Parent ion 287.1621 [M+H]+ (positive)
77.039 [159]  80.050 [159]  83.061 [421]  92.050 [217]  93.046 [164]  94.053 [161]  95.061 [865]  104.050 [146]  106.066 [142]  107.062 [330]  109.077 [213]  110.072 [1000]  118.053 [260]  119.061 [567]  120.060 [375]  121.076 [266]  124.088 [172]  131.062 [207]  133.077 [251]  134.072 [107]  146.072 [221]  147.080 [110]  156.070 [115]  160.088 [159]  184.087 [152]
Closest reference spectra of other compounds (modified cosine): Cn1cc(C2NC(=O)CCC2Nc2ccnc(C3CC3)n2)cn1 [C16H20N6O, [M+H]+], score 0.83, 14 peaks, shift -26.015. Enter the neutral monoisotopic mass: 286.1542. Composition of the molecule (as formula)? C14H18N6O. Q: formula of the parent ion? C14H19N6O+. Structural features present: lactam, pyrazole, pyrimidine. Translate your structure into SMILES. Cc1cc(NC2CCC(=O)NC2c2cnn(C)c2)ncn1. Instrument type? Bruker timsTOF Pro 2. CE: 60 eV. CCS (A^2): 169.6.
